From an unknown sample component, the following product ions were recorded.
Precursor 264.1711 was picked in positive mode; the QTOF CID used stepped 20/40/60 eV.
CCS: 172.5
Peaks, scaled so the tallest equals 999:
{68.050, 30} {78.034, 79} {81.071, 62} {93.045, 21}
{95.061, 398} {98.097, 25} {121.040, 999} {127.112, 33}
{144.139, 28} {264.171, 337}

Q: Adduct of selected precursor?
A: [M+H]+
Q: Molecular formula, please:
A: C14H21N3O2
Q: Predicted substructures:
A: urea; pyridine
Q: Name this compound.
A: 3-(3-ethoxy-2,2-dimethylcyclobutyl)-1-(pyridin-3-yl)urea
Q: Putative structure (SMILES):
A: CCOC1CC(NC(=O)Nc2cccnc2)C1(C)C
